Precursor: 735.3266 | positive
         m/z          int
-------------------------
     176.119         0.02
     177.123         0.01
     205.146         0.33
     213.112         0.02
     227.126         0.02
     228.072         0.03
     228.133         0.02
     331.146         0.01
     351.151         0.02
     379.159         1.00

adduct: [2M+Na]+
formula: C14H19F3N8
groups: tertiary amine, pyrrolidine, trifluoromethyl
smiles: CN(C)c1ccc(C2CCCN2Cc2nnnn2CC(F)(F)F)nn1
instrument: Bruker timsTOF Pro 2
collision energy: 40 eV
ccs: 249.3
